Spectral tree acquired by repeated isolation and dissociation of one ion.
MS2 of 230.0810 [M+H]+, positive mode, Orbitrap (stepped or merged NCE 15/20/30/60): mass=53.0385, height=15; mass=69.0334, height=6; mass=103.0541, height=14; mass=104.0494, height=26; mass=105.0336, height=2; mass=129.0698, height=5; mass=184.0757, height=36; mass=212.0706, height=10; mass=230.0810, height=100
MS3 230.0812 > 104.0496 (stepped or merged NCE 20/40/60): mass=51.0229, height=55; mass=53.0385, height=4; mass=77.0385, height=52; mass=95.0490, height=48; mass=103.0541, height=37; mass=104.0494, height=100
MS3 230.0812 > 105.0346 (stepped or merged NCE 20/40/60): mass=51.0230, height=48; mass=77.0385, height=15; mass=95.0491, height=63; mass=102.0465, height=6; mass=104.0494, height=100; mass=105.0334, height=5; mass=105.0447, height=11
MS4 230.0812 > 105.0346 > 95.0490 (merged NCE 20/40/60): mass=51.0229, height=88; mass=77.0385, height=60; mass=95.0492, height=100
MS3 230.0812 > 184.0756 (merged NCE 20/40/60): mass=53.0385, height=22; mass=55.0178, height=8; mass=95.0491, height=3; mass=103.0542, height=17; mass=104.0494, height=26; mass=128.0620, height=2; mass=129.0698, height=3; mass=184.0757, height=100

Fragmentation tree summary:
C13H12NO3+ -(CH2O2)-> C12H10NO+
{"formula": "C13H11NO3", "smiles": "O=C(O)c1nc(-c2ccccc2)oc1C1CC1", "name": "5-CYCLOPROPYL-2-PHENYL-1,3-OXAZOLE-4-CARBOXYLIC ACID"}
